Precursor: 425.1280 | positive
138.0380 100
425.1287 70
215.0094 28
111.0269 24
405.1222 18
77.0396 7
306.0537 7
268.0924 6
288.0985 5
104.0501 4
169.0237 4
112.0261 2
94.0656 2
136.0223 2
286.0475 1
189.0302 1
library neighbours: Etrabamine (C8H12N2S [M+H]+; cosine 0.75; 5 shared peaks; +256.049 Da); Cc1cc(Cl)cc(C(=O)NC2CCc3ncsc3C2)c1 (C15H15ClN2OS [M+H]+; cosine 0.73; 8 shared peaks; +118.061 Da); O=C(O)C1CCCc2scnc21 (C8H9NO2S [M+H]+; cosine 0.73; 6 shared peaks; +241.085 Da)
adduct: [M+H]+
neutral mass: 424.1203
candidate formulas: C19H22F2N4OS2 (+1.0 ppm), C12H21ClN8O7 (-3.4 ppm), C11H30ClN6O3PS2 (-9.4 ppm); 242 CHNOPSFCl formulas within 10 ppm
formula: C19H22F2N4OS2
fragments: 405.1222 C19H22FN4OS2+; 288.0985 C12H16F2N3OS+; 215.0094 C8H5F2N2OS+
neutral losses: FH (hydrogen fluoride) to 405.1222
smiles: c12ncsc1CC(N(CCCC)C(=O)c1cc3c(C(F)F)nn(C)c3s1)CC2
instrument: Bruker timsTOF Pro 2
collision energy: stepped 20/40/60 eV
ccs: 204.9
